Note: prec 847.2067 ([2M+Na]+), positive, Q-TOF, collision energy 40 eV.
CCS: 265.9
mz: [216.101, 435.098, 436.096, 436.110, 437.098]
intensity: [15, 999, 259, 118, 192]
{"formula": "C21H20N2O5S", "precursor_ion": "C42H40N4NaO10S2+"}
